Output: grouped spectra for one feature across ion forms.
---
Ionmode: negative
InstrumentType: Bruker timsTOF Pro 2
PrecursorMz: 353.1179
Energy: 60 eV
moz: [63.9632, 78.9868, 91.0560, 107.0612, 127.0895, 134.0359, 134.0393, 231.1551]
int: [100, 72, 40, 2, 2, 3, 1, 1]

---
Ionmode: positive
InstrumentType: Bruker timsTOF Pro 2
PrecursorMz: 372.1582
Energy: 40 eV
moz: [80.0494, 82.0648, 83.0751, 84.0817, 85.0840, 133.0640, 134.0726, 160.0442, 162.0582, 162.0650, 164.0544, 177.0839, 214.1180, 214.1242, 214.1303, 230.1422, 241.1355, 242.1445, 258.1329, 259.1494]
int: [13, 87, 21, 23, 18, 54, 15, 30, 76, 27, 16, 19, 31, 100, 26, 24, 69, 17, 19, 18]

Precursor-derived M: 354.1252 from 353.1179 as [M-H]-; 354.1244 from 372.1582 as [M+NH4]+.
Predicted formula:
C16H22N2O5S
Fragment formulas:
from the [M+NH4]+ precursor, 214.1242 C14H16NO+; 162.0582 C6H12NO2S+; 160.0442 C6H10NO2S+; 133.0640 C9H9O+; 82.0648 C5H8N+
Structure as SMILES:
CS(=O)(=O)N1CCCCC1C(=O)NCCc1cccc(C(=O)O)c1
What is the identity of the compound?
3-{2-[(1-methanesulfonylpiperidin-2-yl)formamido]ethyl}benzoic acid
